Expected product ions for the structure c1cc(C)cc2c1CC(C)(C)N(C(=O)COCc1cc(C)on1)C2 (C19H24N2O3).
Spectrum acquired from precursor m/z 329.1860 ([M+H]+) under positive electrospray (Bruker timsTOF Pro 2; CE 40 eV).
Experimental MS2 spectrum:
159.117 100 C12H15+
131.086 45 C10H11+
144.094 37 C11H12+
105.070 26 C8H9+
117.070 16 C9H9+
129.070 13 C10H9+
119.086 9 C9H11+
96.045 9 C5H6NO+
157.102 8 C12H13+
130.078 8 C10H10+
126.055 5 C6H8NO2+
91.055 5 C7H7+
143.085 3 C11H11+
142.078 3 C11H10+
115.054 3 C9H7+
116.062 2 C9H8+
CCS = 181.6
